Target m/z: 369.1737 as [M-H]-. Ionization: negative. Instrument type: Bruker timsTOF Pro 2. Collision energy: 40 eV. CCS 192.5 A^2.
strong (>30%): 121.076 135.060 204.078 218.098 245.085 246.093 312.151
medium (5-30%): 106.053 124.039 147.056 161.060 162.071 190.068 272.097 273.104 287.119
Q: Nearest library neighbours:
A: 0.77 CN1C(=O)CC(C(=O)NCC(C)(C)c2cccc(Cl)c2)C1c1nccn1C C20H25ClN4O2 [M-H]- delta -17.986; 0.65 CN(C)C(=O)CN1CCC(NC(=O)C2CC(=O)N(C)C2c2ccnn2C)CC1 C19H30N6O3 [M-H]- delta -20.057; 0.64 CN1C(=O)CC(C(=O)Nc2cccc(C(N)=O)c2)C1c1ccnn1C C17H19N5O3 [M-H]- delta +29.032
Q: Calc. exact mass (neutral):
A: 370.1805
Q: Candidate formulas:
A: C20H23FN4O2 (+1.3 ppm), C20H31FOS2 (+2.5 ppm), C15H32ClN2O4P (+5.8 ppm), C15H29F2N2O4P (-6.3 ppm); 65 CHNOPSFCl formulas within 10 ppm
Q: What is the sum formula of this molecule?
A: C20H23FN4O2
Q: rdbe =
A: 11
Q: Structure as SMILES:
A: CN1C(=O)CC(C(=O)NCC2(c3cccc(F)c3)CC2)C1c1nccn1C
